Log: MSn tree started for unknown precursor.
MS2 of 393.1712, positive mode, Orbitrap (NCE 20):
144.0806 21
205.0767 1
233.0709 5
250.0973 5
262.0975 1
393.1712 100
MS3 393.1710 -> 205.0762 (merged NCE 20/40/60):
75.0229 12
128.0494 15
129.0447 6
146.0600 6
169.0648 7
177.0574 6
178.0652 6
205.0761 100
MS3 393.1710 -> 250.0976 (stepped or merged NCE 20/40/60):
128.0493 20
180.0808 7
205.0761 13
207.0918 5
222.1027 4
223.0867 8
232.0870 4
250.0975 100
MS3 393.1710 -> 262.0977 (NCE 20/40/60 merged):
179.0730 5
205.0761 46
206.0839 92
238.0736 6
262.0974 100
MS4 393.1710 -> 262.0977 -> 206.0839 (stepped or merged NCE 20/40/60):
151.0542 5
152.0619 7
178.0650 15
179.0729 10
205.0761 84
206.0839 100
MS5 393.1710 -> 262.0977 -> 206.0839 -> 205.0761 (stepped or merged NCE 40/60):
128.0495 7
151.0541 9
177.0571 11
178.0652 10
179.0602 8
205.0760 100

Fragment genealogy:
C25H21N4O+ -(C11H12N2O)-> C14H9N2+
C25H21N4O+ -(C10H9N)-> C15H12N3O+
C25H21N4O+ -(C9H9N)-> C16H12N3O+ -(C2H2NO)-> C14H10N2+ -(H)-> C14H9N2+
Adduct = [M+H]+
Formula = C25H20N4O
Class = Quinolines and derivatives / Quinoline carboxamides
Smiles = O=C(NCCc1c[nH]c2ccccc12)c1cc(-c2cccnc2)nc2ccccc12
